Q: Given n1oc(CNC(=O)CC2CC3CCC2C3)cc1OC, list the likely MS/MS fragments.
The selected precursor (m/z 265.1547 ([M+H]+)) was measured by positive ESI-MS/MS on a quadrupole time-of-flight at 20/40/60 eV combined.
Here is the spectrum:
mzs <- c(65.0394, 67.0549, 72.0451, 77.0390, 79.0545, 81.0703, 84.0447, 91.0548, 93.0704, 95.0859, 109.1017, 112.0397, 129.0662, 137.0966, 154.1231, 265.1549)
intensities <- c(2, 21, 3, 3, 4, 6, 7, 3, 5, 48, 46, 100, 36, 5, 9, 82)
label <- c("C5H5+", "C5H7+", "C3H6NO+", NA, "C6H7+", "C6H9+", "C4H6NO+", "C7H7+", "C7H9+", "C7H11+", "C8H13+", "C5H6NO2+", "C5H9N2O2+", "C9H13O+", "C9H16NO+", "C14H21N2O3+")
